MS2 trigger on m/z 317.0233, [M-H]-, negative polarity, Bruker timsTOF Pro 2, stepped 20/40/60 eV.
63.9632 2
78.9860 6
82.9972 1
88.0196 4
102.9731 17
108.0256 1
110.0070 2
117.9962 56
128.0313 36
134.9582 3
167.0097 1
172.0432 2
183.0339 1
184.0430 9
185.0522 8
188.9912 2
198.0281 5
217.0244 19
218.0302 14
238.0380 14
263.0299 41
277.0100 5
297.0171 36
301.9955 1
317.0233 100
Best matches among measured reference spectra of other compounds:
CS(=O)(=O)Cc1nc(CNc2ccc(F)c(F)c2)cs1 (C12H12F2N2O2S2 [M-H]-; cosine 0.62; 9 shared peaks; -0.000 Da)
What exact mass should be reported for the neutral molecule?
318.0308
Candidate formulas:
C12H12F2N2O2S2 (-0.8 ppm), C10H3F5N6O (+5.4 ppm), C11H17ClF2O2S2 (-6.5 ppm), C16H12FO2PS (+8.2 ppm), C9H16ClFN2O3S2 (+9.7 ppm); 89 CHNOPSFCl formulas within 10 ppm
Empirical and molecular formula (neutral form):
C12H12F2N2O2S2
From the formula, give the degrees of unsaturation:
7
Moieties:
sulfone; aniline nitrogen; benzene ring; thiazole; aryl fluoride
SMILES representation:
CS(=O)(=O)Cc1nc(CNc2c(F)cccc2F)cs1
